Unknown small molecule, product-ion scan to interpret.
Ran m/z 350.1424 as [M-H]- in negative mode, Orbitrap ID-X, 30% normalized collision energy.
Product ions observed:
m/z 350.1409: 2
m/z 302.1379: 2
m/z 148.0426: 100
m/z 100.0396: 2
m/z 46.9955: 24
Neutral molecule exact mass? 351.1504. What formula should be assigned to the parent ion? C18H24NO4S-. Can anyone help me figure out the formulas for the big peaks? 148.0426 C5H10NO2S-, 46.9955 CH3S-. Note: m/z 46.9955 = CH3S-. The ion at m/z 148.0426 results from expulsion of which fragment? C13H14O2. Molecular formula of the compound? C18H25NO4S. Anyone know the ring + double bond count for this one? 7. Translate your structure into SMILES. CSCCC(NC(=O)Cc1ccc2c(c1)CCC(C)(C)O2)C(=O)O.
